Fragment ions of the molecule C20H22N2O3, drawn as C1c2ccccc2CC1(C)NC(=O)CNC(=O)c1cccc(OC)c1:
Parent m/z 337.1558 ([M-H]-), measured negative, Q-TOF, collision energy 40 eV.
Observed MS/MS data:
strong (>30%): 99.020 [C3H3N2O2-] 107.050 [C7H7O-] 146.061 [C9H8NO-] 164.072 [C9H10NO2-] 190.050 [C10H8NO3-] 207.078 [C10H11N2O3-]
medium (5-30%): 92.027 [C6H4O-] 105.071 [C8H9-] 131.037 [C8H5NO-] 148.040 [C8H6NO2-] 149.047 [C8H7NO2-] 189.066 [C10H9N2O2-]
weak (<5%): 122.037 [C7H6O2-] 147.033 [C8H5NO2-] 150.056 [C8H8NO2-] 189.071
CCS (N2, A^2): 189.3
